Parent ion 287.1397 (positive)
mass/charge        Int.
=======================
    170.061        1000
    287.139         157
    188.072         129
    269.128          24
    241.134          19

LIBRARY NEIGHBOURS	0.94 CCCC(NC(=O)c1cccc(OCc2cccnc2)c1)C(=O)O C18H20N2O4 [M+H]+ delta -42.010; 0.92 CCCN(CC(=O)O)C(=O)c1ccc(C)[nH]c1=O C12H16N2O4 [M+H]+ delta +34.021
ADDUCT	[M+H]+
FORMULA	C16H18N2O3
SMILES	CCCN(CC(=O)O)C(=O)c1cccc2ccc(C)nc12
NAME	2-[1-(2-methylquinolin-8-yl)-N-propylformamido]acetic acid
INSTRUMENT	Bruker timsTOF Pro 2
COLLISION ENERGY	20 eV
CCS	161.6
